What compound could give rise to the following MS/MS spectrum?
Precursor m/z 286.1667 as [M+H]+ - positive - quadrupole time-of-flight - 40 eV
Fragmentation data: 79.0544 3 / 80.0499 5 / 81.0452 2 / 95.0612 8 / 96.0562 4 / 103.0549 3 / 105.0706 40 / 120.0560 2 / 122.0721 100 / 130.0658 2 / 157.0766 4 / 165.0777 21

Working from [M+H]+: M = 286.1667 - 1.0073 = 285.1594 Da.
There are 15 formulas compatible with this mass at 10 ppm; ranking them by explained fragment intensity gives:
C15H19N5O +1.6 ppm, 100%
C12H20FN5O2 -2.4 ppm, 97%
C13H24N3O2P -4.2 ppm, 86%
C14H24ClN3O -4.8 ppm, 83%
C15H27NS2 +3.3 ppm, 36%
Top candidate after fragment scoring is C15H19N5O at +1.6 ppm with RDBE 9.
Working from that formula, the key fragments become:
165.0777 C7H9N4O+, loss of C8H11N
157.0766 C10H9N2+, loss of C5H11N3O
122.0721 C6H8N3+, loss of C9H12N2O
105.0706 C8H9+, loss of C7H11N5O
96.0562 C4H6N3+, loss of C11H14N2O
Taken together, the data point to 3-[(4-methylphenyl)methyl]-1-{2-[(pyrimidin-2-yl)amino]ethyl}urea (C15H19N5O; N(Cc1ccc(C)cc1)C(=O)NCCNc1ncccn1).
